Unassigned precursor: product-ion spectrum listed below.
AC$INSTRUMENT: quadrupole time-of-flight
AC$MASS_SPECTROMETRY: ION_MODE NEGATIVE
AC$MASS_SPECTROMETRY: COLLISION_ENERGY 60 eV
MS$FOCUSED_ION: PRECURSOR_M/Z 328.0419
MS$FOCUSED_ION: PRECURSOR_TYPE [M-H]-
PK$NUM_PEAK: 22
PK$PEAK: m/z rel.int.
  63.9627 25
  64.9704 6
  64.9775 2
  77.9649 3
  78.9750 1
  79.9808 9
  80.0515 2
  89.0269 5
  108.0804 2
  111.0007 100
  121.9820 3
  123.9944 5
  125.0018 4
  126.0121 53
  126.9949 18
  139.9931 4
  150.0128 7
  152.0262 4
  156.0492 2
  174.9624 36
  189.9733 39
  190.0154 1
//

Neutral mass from [M-H]-: 328.0419 + 1.0073 = 329.0492 Da.
Taking C14H16ClNO4S from the 87 candidates at 10 ppm (+1.0 ppm error, RDBE 7).
Main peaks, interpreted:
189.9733 C6H5ClNO2S-, loss of C8H10O2
174.9624 C6H4ClO2S-, loss of C8H11NO2
126.9949 C6H4ClO-, loss of C8H11NO3S
111.0007 C6H4Cl-, loss of C8H11NO4S
79.9808 H2NO2S-, loss of C14H13ClO2
77.9649 NO2S-, loss of C14H15ClO2
64.9704 HO2S-, loss of C14H14ClNO2
63.9627 O2S-, loss of C14H15ClNO2
Assign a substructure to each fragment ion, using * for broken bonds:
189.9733 *NS(=O)(=O)c1ccc(*)cc1Cl
174.9624 *c1ccc(S(*)(=O)=O)c(Cl)c1
111.0007 *c1ccc(*)c(Cl)c1
79.9808 *NS(*)(=O)=O
The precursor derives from rac-4-{[(1R,6S)-bicyclo[4.1.0]heptan-2-yl]sulfamoyl}-3-chlorobenzoic acid (C14H16ClNO4S), SMILES O=C(O)c1ccc(S(=O)(=O)NC2CCCC3CC32)c(Cl)c1.
